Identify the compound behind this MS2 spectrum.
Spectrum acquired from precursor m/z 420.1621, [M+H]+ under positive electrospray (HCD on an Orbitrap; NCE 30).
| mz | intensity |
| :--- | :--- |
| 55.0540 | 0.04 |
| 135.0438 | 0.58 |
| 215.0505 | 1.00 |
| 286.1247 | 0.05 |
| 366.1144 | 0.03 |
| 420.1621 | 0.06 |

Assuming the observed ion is [M+H]+, M is 420.1621 - 1.0073 = 419.1548 Da.
Accurate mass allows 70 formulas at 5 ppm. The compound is C25H22FNO4 (+3.7 ppm, 15 rings plus double bonds).
With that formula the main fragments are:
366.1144 C21H17FNO4+, loss of C4H6
286.1247 C17H17FNO2+, loss of C8H6O2
215.0505 C13H8FO2+, loss of C12H15NO2
135.0438 C8H7O2+, loss of C17H16FNO2
55.0540 C4H7+, loss of C21H16FNO4
This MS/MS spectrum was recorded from O=C(O)c1ccc(CN(CC2CC2)C(=O)c2ccc(Oc3ccccc3F)cc2)cc1, which has the formula C25H22FNO4.
